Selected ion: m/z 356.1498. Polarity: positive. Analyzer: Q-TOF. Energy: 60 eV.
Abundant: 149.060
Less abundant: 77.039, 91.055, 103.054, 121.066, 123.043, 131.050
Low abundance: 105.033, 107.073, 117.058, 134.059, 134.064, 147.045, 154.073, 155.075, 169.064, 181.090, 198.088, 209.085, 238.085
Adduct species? [M+H]+. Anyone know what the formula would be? C20H21NO5. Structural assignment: COC(=O)c1ccc(C)c(NC(=O)CCc2ccc3c(c2)OCCO3)c1.
